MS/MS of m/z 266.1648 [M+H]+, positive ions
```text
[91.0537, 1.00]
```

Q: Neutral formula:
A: C17H19N3
Q: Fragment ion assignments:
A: 91.0537 C7H7+
Q: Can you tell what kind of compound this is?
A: Phenylmethylamines
Q: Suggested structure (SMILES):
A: c1ccc(CN(CC2=NCCN2)c2ccccc2)cc1
Q: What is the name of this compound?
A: antazoline
Q: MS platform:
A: Orbitrap ID-X
Q: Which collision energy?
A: NCE 60
